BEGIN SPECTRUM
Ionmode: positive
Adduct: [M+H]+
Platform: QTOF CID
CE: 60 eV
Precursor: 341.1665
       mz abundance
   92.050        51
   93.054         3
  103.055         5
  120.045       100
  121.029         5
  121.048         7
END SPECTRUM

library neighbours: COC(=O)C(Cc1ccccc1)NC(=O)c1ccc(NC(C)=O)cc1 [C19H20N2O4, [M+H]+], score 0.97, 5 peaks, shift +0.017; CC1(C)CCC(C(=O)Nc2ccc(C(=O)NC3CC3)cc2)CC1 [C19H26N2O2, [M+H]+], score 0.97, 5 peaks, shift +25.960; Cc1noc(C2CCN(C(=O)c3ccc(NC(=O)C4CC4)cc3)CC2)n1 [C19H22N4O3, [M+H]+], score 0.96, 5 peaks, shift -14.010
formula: C20H21FN2O2
fragments: 120.045 C7H6NO+
smiles: CC(=O)Nc1ccc(C(=O)N(CCc2cccc(F)c2)C2CC2)cc1
